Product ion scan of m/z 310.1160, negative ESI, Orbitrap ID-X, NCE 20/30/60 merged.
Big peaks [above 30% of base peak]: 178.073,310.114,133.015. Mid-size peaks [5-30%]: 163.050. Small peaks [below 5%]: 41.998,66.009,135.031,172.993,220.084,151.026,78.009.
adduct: [M-H]-
formula: C12H17N5O5
class: Purine nucleosides
smiles: CN(C)c1nc(=O)c2ncn(C3OC(CO)C(O)C3O)c2[nH]1
name: N,N-Dimethylguanosine
